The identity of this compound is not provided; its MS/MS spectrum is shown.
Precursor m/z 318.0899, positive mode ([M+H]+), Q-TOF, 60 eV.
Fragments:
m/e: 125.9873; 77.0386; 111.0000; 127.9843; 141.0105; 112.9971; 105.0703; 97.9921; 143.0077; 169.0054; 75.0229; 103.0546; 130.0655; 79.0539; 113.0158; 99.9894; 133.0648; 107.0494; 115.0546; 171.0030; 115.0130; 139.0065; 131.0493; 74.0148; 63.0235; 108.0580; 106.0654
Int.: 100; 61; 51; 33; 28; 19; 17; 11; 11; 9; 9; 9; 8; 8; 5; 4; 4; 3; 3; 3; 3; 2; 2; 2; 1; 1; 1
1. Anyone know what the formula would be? C17H16ClNO3
2. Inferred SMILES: COc1cc(Cl)cc(C(=O)NCC2Cc3ccccc3O2)c1
